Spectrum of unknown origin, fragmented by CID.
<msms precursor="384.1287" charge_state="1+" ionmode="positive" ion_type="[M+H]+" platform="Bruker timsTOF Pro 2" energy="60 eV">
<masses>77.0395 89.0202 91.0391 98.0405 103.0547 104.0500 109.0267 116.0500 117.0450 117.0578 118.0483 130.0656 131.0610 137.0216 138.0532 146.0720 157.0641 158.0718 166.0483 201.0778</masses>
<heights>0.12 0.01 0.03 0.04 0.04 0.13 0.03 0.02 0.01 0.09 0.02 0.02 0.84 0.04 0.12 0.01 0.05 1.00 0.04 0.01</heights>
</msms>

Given [M+H]+, one obtains M = 384.1287 - 1.0073 = 383.1214 Da.
Of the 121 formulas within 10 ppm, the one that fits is C16H16F3N5O3 (+2.3 ppm, RDBE 10).
Taking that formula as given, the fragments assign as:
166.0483 C6H7F3NO+, loss of C10H10N4O2
158.0718 C9H8N3+, loss of C7H9F3N2O3
138.0532 C5H7F3N+, loss of C11H10N4O3
137.0216 C5H4F3O+, loss of C11H13N5O2
Here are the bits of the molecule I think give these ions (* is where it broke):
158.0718 *Cc1ncnn1-c1ccccc1
138.0532 *C1CN(*)CC1C(F)(F)F
Solution: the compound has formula C16H16F3N5O3 and SMILES O=C(O)C1CN(C(=O)NCc2ncnn2-c2ccccc2)CC1C(F)(F)F.
